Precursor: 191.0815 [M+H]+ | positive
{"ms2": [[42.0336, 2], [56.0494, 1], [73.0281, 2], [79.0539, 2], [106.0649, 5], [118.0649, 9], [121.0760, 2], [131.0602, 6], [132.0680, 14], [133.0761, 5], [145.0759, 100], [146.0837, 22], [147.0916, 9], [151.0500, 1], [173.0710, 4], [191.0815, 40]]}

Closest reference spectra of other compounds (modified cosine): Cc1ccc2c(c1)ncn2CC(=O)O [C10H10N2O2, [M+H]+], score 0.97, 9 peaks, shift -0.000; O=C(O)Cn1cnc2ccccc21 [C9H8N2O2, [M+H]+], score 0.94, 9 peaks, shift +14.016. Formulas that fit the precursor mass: C10H10N2O2 (0.0 ppm), C5H11ClN6 (+4.5 ppm). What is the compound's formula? C10H10N2O2. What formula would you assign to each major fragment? 147.0916 C9H11N2+, 146.0837 C9H10N2+, 145.0759 C9H9N2+, 132.0680 C8H8N2+, 131.0602 C8H7N2+. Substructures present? carboxylic acid, benzene ring, imidazole. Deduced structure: C(=O)(O)Cn1cnc2ccc(C)cc21. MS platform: Orbitrap ID-X. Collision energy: 45% (normalized).
